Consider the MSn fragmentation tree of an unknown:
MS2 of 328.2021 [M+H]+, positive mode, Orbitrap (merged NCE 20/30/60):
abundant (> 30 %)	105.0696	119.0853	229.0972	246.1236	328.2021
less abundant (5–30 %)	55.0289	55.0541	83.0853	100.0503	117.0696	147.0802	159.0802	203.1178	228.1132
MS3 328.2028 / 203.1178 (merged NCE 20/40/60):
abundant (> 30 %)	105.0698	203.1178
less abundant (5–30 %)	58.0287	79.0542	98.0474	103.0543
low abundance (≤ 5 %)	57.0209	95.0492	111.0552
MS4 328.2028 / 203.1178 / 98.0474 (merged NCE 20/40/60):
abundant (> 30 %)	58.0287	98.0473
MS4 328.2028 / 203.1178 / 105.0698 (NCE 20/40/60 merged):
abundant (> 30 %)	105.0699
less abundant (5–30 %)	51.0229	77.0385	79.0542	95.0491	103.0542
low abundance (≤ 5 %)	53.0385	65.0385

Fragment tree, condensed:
C19H26N3O2+, minus C7H11NO gives C12H15N2O+, minus C8H9 gives C4H6N2O+
C19H26N3O2+, minus C7H11NO gives C12H15N2O+, minus C4H6N2O gives C8H9+
Formula: C19H25N3O2
Smiles: C(Cc1cccc(C)c1)c1nc(CC(=O)NC2CCCCC2)no1
